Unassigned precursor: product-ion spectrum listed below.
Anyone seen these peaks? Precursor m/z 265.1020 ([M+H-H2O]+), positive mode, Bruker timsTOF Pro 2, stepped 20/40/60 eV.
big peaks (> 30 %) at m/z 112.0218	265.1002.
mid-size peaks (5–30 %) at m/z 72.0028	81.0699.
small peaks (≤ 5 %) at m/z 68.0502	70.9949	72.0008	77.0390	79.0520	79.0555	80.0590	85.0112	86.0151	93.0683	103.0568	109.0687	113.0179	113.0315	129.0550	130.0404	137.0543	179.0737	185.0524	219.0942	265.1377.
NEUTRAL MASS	282.1038
FRAGMENTS	112.0218 C5H6NS+; 81.0699 C6H9+; 77.0390 C6H5+
FORMULA	C13H18N2O3S
SMILES	Cc1csc(CNC(=O)C2CCCC(C(=O)O)C2)n1
